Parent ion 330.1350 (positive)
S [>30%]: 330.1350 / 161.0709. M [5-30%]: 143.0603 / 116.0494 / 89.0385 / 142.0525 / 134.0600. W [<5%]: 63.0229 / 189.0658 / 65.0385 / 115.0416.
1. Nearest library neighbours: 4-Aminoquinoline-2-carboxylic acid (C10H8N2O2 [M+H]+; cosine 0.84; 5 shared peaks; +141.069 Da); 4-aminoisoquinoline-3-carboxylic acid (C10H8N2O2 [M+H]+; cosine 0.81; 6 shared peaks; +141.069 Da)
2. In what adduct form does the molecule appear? [M+H]+
3. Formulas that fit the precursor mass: C19H15N5O (+0.2 ppm), C11H16F5N5O (+0.7 ppm), C13H20ClF4N3 (-1.4 ppm), C19H23NS2 (+1.6 ppm), C16H24FNOS2 (-1.9 ppm); 23 CHNOPSFCl formulas within 5 ppm
4. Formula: C19H15N5O
5. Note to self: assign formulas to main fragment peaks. 143.0603 C9H7N2+; 142.0525 C9H6N2+; 116.0494 C8H6N+; 63.0229 C5H3+
6. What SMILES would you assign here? O=C(c1cc(-n2cccc2)ccn1)N1CCn2c1nc1ccccc12
7. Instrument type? Orbitrap ID-X, MSn scans merged into one pseudo-MS2
8. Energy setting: merged NCE 20/40/45/60
